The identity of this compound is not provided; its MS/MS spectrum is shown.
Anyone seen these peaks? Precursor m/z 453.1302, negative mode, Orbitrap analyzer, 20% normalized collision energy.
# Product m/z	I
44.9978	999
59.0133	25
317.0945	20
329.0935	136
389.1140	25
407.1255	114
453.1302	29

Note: [M+HCOO]- assumed; M = 453.1302 - 44.9982 = 408.1320 Da.
Within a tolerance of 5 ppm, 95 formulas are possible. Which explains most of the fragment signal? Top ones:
C13H28ClF2N4O2PS -1.8 ppm, 100%
C23H18F6 +1.8 ppm, 91%
C15H20N8O4S -2.0 ppm, 100%
C21H25ClO6 -4.8 ppm, 100%
Result: C21H25ClO6 (-4.8 ppm, RDBE 9). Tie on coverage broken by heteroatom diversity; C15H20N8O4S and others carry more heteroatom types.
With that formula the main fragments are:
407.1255 C21H24ClO6-, loss of formic acid from the adduct (CH2O2)
329.0935 C19H18ClO3-, loss of C3H8O5
Solution: Dapagliflozin (C21H25ClO6), SMILES c1(Cc2ccc(OCC)cc2)cc(C2OC(CO)C(O)C(O)C2O)ccc1Cl.
Configuration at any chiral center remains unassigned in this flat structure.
